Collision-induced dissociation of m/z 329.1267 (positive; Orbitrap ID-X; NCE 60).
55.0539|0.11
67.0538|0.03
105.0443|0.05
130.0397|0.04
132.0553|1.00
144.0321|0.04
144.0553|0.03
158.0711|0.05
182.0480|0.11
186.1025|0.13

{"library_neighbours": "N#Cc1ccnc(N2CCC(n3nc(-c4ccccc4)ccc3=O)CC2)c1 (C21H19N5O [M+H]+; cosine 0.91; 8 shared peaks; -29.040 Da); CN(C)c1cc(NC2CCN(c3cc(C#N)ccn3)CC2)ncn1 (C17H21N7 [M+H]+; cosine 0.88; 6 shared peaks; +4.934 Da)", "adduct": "[M+H]+", "neutral_mass": "328.1203", "candidate_formulas": "C14H21N2O5P (+1.9 ppm), C12H23F2N2O2PS (+2.5 ppm), C16H17ClN6 (-2.7 ppm), C13H26ClO5P (-3.7 ppm); 30 CHNOPSFCl formulas within 5 ppm", "formula": "C16H17ClN6", "smiles": "CN(c1ncc(Cl)cn1)C1CCN(c2ccnc(C#N)c2)CC1", "name": "4-{4-[(5-chloropyrimidin-2-yl)(methyl)amino]piperidin-1-yl}pyridine-2-carbonitrile"}
